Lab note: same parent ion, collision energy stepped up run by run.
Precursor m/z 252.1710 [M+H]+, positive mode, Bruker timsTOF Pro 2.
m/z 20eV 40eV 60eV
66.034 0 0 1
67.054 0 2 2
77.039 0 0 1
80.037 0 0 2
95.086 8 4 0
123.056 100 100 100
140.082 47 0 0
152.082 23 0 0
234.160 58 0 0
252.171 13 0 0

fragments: 234.160 C13H20N3O+, 152.082 C7H10N3O+, 140.082 C6H10N3O+, 123.056 C6H7N2O+
formula: C13H21N3O2
smiles: Cc1cc(C(=O)NCC2CCCCC2O)nn1C
